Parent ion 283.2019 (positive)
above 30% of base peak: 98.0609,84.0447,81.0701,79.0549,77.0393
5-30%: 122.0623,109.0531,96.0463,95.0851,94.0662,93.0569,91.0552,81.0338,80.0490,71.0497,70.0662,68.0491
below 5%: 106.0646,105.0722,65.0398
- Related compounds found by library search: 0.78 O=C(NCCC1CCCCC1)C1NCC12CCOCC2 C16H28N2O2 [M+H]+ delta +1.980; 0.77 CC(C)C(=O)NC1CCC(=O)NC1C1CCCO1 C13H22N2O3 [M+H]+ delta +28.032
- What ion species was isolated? [M+H]+
- Candidate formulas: C15H26N2O3 (+1.0 ppm), C8H26N8OS (-1.4 ppm), C13H23FN6 (-7.8 ppm); 11 CHNOPSFCl formulas within 10 ppm
- Based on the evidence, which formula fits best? C15H26N2O3
- Assigned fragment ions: 84.0447 C4H6NO+, 81.0701 C6H9+, 79.0549 C6H7+
- Predicted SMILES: C1(C2NC(=O)CCC2NCC2(O)CCCC2)CCCO1
- Instrument: Bruker timsTOF Pro 2
- Collision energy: 60 eV
- CCS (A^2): 169.3
